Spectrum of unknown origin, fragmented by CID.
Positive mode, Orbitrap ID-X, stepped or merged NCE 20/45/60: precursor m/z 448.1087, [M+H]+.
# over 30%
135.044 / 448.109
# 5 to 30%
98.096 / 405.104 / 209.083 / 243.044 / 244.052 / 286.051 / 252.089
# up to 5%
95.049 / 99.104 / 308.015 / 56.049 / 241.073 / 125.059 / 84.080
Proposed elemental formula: C21H22ClN3O4S. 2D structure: COc1ccc(-c2nnc(-c3ccc(Cl)c(S(=O)(=O)N4CCC(C)CC4)c3)o2)cc1. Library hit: 1-{2-CHLORO-5-[5-(4-METHOXYPHENYL)-1,3,4-OXADIAZOL-2-YL]BENZENESULFONYL}-4-METHYLPIPERIDINE.
